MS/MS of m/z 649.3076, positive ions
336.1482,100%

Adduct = [2M+Na]+
Formula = C18H20FN3O
Instrument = Bruker timsTOF Pro 2
Collision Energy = stepped 20/40/60 eV
Ccs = 250.1
